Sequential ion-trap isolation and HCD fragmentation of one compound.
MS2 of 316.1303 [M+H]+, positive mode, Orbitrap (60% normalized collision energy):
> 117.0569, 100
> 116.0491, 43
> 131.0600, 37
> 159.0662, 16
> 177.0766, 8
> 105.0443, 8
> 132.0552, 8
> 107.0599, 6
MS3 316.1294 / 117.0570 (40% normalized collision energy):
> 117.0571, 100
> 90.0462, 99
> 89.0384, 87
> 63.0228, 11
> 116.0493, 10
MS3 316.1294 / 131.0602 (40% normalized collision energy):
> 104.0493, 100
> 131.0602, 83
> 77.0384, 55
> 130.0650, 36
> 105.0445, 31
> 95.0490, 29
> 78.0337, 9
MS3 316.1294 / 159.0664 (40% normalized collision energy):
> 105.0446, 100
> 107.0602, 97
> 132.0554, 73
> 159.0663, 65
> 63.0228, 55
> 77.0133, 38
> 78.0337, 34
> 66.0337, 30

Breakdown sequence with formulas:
C17H14N7+, minus C9H7N6 gives C8H7N+
formula	C17H13N7
smiles	Cn1nccc1-c1ccnc2nc(-c3c[nH]c4ccccc34)nn12
